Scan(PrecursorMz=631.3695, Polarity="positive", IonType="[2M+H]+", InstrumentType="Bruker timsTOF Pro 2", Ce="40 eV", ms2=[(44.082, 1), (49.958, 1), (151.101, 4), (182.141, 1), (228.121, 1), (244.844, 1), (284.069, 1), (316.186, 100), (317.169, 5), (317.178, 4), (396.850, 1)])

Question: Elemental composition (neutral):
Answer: C15H21N7O
Question: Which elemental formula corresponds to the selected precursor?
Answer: C30H43N14O2+
Question: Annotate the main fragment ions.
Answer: 316.186 C15H22N7O+
Question: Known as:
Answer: N-[6-(dimethylamino)pyridin-3-yl]-3,7-dimethyl-5H,6H,7H,8H-[1,2,4]triazolo[4,3-a]pyrazine-6-carboxamide
Question: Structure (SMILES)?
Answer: N(C(=O)C1Cn2c(C)nnc2CN1C)c1ccc(N(C)C)nc1
